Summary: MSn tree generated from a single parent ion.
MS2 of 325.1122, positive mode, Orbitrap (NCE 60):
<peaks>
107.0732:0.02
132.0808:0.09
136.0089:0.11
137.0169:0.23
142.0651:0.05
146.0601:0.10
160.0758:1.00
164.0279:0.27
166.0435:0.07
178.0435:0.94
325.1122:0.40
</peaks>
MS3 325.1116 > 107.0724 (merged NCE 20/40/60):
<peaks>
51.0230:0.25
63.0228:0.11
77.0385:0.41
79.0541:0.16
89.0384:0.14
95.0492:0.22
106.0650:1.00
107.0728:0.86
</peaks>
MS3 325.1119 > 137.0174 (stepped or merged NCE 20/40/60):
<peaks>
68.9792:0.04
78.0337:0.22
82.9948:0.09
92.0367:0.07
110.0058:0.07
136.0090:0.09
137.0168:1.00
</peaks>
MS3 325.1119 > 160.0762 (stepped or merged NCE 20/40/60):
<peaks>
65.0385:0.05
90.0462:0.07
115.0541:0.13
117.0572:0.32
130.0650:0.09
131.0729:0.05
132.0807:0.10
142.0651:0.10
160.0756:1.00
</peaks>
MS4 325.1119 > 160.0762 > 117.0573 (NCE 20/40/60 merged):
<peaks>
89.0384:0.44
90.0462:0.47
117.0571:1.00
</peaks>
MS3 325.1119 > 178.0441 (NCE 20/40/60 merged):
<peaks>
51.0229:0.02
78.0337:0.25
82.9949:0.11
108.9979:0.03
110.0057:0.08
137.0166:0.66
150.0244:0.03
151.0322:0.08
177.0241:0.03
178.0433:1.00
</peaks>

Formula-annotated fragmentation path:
C17H17N4OS+ -(C10H8N3OS)-> C7H9N+
C17H17N4OS+ -(C11H12N2O)-> C6H5N2S+
C17H17N4OS+ -(C7H7N3S)-> C10H10NO+ -(C2H3O)-> C8H7N+
C17H17N4OS+ -(C9H9NO)-> C8H8N3S+
1. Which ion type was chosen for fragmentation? [M+H]+
2. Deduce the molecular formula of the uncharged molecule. C17H16N4OS
3. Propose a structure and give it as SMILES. O=c1cccc2n1CC1CC2CN(c2nc3cnccc3s2)C1
